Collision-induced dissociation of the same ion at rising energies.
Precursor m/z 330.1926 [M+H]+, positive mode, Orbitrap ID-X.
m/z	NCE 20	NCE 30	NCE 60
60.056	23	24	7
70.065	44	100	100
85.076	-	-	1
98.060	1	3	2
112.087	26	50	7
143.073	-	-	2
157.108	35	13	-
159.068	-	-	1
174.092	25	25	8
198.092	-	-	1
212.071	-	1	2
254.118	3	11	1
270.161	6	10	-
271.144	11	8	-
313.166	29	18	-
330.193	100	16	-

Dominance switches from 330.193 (C17H24N5O2+) to 70.065 (C4H8N+) across the collision energy range.
Fragments	313.166 C17H21N4O2+, 271.144 C16H19N2O2+, 254.118 C16H16NO2+, 174.092 C11H12NO+, 157.108 C6H13N4O+, 112.087 C5H10N3+, 70.065 C4H8N+, 60.056 CH6N3+
Formula	C17H23N5O2
Smiles	COc1cc(NC(=O)C(N)CCCN=C(N)N)cc2ccccc12
Name	H-Arg-4MbetaNA
